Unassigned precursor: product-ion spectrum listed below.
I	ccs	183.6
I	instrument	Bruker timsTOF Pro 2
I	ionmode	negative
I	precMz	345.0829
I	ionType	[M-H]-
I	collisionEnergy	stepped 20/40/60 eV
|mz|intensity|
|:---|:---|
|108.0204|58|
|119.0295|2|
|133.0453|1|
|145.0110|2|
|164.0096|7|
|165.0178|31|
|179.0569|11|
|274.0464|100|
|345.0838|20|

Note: [M-H]- assumed; M = 345.0829 + 1.0073 = 346.0902 Da.
Formula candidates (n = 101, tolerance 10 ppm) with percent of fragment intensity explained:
C16H15FN4O2S +0.6 ppm, 100%
C9H15FN10S2 -1.4 ppm, 100%
C15H17ClF2N2O3 +1.7 ppm, 100%
C14H17F2N2O4P +2.2 ppm, 100%
C13H13F3N4O4 +3.7 ppm, 100%
Fragment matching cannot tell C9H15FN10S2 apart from C16H15FN4O2S; the correct formula is C16H15FN4O2S (+0.6 ppm, RDBE 11).
Key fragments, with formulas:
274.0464 C13H9FN3OS-, loss of C3H5NO
179.0569 C7H7N4O2-, loss of C9H7FS
165.0178 C9H6FS-, loss of C7H8N4O2
164.0096 C9H5FS-, loss of C7H9N4O2
108.0204 C4H2N3O-, loss of C12H12FNOS
Parts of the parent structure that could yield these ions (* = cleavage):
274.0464 *n1ccc(NC(=O)c2sc3cc(F)ccc3c2C)n1
179.0569 *C(=O)Nc1ccn(CCC(N)=O)n1
165.0178 *c1sc2cc(F)ccc2c1C
164.0096 *c1sc2cc(F)ccc2c1C
Conclusion: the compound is Cc1c(C(=O)Nc2ccn(CCC(N)=O)n2)sc2cc(F)ccc12, formula C16H15FN4O2S.
